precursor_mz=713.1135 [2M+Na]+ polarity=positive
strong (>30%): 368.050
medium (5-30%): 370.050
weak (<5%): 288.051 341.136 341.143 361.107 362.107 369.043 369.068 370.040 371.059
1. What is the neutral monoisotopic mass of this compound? 345.0604
2. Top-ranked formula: C13H11ClF3N5O
3. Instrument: Bruker timsTOF Pro 2
4. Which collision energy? 40 eV
5. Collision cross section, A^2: 264.0
